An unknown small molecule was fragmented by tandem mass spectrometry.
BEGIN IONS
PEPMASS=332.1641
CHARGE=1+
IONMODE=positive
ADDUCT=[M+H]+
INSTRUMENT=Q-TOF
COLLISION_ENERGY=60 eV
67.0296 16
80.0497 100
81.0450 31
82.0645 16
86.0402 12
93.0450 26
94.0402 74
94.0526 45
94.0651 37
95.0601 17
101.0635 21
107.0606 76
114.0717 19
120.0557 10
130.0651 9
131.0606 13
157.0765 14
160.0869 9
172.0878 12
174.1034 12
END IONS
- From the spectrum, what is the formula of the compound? C15H18FN7O
- Structural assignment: N1(Cc2ncccn2)CC(F)CC1CNC(=O)c1nccnc1N
